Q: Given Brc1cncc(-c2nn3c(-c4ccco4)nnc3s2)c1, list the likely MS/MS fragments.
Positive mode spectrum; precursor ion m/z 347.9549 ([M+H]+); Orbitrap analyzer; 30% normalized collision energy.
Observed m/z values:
347.9546   100 <C12H7BrN5OS+> | 288.9723   2 | 269.0365   6 <C12H7N5OS+> | 199.9162   7 | 196.9583   9 |
152.0036   10 | 94.0285   41 | 44.9793   3
